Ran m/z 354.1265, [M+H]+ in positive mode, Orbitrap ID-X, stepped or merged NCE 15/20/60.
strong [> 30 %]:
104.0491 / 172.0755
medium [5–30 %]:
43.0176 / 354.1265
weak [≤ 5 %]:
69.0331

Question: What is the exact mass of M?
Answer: 353.1198
Question: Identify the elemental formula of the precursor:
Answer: C19H20N3O2S+
Question: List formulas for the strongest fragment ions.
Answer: 172.0755 C11H10NO+
Question: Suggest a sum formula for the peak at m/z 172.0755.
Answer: C11H10NO+
Question: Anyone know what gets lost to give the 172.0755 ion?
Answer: C8H10N2OS
Question: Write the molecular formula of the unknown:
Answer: C19H19N3O2S
Question: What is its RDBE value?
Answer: 12
Question: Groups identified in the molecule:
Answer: thioether; benzene ring; pyrimidine
Question: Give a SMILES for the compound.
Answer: Cc1oc(-c2ccccc2)nc1CSc1nc(=O)c2c([nH]1)CCCC2
